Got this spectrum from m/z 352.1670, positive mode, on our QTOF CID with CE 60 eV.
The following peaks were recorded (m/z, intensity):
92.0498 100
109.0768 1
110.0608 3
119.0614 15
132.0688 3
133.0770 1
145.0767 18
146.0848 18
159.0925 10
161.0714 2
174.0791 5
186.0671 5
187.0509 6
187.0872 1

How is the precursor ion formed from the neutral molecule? [M+H]+. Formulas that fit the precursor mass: C11H26N7O2PS (-2.6 ppm), C20H21N3O3 (+4.1 ppm), C12H22F5N3O3 (+4.5 ppm), C18H23F2N3S (+4.7 ppm); 49 CHNOPSFCl formulas within 10 ppm. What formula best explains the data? C20H21N3O3. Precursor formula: C20H22N3O3+. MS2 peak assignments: 187.0509 C10H7N2O2+, 186.0671 C10H8N3O+, 145.0767 C9H9N2+, 132.0688 C8H8N2+, 119.0614 C7H7N2+. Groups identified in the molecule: amide, benzene ring, pyridine, pyrimidine. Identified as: N-[2-(2,6-dimethylphenoxy)ethyl]-8-methyl-4-oxo-4H-pyrido[1,2-a]pyrimidine-3-carboxamide. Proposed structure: Cc1ccn2c(=O)c(C(=O)NCCOc3c(C)cccc3C)cnc2c1.
